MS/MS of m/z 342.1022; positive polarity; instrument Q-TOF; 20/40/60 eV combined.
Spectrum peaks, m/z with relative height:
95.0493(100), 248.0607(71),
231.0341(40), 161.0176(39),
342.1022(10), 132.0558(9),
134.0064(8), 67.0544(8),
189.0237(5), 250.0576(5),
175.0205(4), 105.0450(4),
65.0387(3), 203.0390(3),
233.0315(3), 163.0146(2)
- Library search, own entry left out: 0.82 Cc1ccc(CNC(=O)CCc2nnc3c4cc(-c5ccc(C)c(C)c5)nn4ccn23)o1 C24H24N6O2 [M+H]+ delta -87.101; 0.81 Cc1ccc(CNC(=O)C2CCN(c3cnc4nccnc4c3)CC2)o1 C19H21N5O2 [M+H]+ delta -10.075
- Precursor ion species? [M+H]+
- Monoisotopic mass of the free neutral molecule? 341.0946
- Molecular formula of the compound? C16H15N5O2S
- Proposed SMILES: CC(NC(=O)CSc1nnc2[nH]c3ccccc3n12)c1ccco1
